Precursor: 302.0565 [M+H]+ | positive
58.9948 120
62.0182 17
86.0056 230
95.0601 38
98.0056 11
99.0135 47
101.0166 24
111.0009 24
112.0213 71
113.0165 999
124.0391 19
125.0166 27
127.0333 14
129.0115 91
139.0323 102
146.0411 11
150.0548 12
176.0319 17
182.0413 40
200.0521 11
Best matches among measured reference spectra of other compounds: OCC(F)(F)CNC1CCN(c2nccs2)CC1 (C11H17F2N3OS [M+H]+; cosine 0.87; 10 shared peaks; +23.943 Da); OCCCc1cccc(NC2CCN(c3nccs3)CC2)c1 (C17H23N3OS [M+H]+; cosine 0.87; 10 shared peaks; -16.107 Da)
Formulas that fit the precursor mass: C11H12ClF4NO2 (-0.2 ppm), C12H10F3N3OS (-1.5 ppm), C7H13F2N5O2S2 (+4.5 ppm); 28 CHNOPSFCl formulas within 5 ppm
Suggest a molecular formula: C12H10F3N3OS
Structure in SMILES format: FC(F)(F)c1cc(OC2CN(c3nccs3)C2)ccn1
Instrument: Orbitrap ID-X
Collision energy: NCE 60%
